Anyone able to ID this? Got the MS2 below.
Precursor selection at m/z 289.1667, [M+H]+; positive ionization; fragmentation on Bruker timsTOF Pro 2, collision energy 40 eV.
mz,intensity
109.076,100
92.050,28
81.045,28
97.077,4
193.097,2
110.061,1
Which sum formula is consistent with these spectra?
C15H20N4O2
Structure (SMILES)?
CCn1ccnc1CN(CCC(=O)O)Cc1cccnc1
